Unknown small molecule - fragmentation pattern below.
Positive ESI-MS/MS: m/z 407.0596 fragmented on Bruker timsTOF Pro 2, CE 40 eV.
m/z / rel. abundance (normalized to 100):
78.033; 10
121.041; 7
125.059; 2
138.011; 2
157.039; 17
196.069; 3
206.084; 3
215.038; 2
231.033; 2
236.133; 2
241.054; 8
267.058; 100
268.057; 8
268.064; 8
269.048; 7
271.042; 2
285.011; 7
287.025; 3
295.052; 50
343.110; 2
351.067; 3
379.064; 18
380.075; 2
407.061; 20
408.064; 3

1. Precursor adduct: [M+H]+
2. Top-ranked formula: C22H12ClFN2O3
3. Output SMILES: O=C1c2oc3ccc(F)cc3c(=O)c2C(c2ccc(Cl)cc2)N1c1ccccn1
